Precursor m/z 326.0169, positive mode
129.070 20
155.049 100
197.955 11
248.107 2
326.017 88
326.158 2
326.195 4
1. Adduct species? [M+H]+
2. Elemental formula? C17H12BrNO
3. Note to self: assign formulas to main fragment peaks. 197.955 C7H5BrNO+; 155.049 C11H7O+; 129.070 C10H9+
4. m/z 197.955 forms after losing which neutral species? C10H8
5. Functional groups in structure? amide, benzene ring, aryl bromide
6. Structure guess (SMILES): O=C(Nc1ccccc1Br)c1cccc2ccccc12
7. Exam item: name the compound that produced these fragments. N-(2-bromophenyl)naphthalene-1-carboxamide
8. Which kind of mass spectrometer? Orbitrap ID-X
9. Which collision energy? 20% (normalized)
